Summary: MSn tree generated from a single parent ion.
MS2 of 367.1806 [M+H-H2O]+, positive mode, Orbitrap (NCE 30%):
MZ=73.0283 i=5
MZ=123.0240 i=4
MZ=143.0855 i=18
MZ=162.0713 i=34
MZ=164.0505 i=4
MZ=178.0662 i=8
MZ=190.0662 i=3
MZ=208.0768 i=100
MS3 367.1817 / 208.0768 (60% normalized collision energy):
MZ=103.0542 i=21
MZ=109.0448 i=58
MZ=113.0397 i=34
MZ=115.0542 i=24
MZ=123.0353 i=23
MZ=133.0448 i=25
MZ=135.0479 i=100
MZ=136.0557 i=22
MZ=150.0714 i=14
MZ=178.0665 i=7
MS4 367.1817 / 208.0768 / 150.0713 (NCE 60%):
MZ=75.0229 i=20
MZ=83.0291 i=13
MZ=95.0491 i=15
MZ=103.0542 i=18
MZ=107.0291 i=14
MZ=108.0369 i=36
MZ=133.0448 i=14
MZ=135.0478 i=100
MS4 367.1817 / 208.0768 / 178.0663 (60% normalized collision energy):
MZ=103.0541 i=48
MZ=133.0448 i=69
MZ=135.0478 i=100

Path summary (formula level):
C22H24FN2O2+, minus C11H13N gives C11H11FNO2+, minus C2H2O2 gives C9H9FN+
C22H24FN2O2+, minus C11H13N gives C11H11FNO2+, minus CH2O gives C10H9FNO+
1. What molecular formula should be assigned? C22H25FN2O3
2. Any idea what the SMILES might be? O=C(NCC1(C(O)c2ccccc2)CC1)c1cc(F)ccc1N1CCOCC1
